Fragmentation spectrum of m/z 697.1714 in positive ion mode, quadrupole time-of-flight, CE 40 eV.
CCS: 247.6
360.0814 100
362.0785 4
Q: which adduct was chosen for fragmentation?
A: [2M+Na]+
Q: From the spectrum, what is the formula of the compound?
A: C15H19N3O2S2
